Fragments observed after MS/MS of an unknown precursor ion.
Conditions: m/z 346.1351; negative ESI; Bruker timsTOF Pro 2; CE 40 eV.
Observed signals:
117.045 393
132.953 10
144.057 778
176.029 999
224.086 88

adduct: [M-H]-
formula: C16H21N5O2S
smiles: C(=O)(NC(=O)C(C)Sc1nncn1-c1ccccc1)NC(C)(C)C
